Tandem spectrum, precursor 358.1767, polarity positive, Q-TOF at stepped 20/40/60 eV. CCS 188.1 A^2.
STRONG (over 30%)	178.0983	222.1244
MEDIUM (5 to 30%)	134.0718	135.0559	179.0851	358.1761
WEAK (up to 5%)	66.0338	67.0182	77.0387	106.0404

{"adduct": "[M+H]+", "candidate_formulas": "C19H23N3O4 (+1.6 ppm), C17H28NO5P (-3.0 ppm), C16H27ClF3NO2 (+3.3 ppm), C12H20FN9O3 (+5.9 ppm); 55 CHNOPSFCl formulas within 10 ppm", "formula": "C19H23N3O4", "smiles": "COc1ccc2c(c1)CN(C(=O)c1n[nH]c3c1CC(C)OC3C)CCO2"}
